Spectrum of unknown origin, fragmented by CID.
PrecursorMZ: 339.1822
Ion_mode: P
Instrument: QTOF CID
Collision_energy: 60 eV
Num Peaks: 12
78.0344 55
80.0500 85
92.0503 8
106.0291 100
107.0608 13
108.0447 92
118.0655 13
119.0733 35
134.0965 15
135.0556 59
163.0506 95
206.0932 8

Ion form [M+H]+; neutral M computed as 339.1822 - 1.0073 = 338.1749.
10 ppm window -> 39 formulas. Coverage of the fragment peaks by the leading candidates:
C16H23FN4O3 -1.5 ppm, 99%
C19H22N4O2 +1.9 ppm, 99%
C17H27N2O3P -3.0 ppm, 99%
C16H26N4O2S -8.1 ppm, 99%
Parsimony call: C19H22N4O2 (+1.9 ppm, RDBE 11) beats C16H23FN4O3, which covers the fragments equally but needs more heteroatom kinds.
My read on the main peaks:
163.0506 C8H7N2O2+, loss of C11H16N2
135.0556 C7H7N2O+, loss of C12H16N2O
119.0733 C8H9N+, loss of C11H14N3O2
108.0447 C6H6NO+, loss of C13H17N3O
106.0291 C6H4NO+, loss of C13H19N3O
80.0500 C5H6N+, loss of C14H17N3O2
78.0344 C5H4N+, loss of C14H19N3O2
Bond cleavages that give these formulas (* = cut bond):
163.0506 *C(=O)c1ccc(C(=O)NC)nc1
135.0556 *c1ccc(C(=O)NC)nc1
80.0500 *c1ccc(*)nc1
78.0344 *c1ccc(*)nc1
Confirmed: C1C(c2ccccc2)N(C(=O)c2ccc(C(=O)NC)nc2)CCN1C (C19H22N4O2).
